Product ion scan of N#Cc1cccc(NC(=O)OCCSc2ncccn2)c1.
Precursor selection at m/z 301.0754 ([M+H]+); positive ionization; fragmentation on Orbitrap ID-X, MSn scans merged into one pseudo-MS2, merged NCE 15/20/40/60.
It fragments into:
strong (>30%): 139.032
medium (5-30%): 53.013 71.990 79.029 80.049 97.040 98.006 113.017 189.066
weak (<5%): 44.979 52.018 53.038 54.034 58.995 81.045 81.057 117.045 145.039 301.075
